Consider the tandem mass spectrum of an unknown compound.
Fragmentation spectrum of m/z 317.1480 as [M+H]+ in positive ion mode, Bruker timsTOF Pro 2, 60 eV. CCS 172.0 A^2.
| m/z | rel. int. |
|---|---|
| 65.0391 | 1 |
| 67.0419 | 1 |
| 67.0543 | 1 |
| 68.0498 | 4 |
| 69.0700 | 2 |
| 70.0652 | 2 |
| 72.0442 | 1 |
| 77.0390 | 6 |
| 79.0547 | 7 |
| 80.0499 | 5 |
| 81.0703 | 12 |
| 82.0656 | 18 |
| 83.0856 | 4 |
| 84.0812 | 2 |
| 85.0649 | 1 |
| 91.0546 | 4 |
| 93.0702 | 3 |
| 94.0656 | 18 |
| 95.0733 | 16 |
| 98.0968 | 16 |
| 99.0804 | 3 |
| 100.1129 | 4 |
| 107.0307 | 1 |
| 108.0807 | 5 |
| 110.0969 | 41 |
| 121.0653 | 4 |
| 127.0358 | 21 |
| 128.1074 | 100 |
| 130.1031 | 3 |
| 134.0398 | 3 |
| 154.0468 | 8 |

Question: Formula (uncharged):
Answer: C15H19F3N2O2
Question: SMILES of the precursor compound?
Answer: CC1(C)CN(CC(=O)Nc2ccccc2C(F)(F)F)CC1O
Question: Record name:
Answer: 2-(4-hydroxy-3,3-dimethylpyrrolidin-1-yl)-N-[2-(trifluoromethyl)phenyl]acetamide
